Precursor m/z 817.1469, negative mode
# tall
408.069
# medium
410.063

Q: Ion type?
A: [2M-H]-
Q: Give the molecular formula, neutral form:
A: C17H19N3O5S2
Q: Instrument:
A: Bruker timsTOF Pro 2
Q: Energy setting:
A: 40 eV
Q: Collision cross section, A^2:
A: 261.9
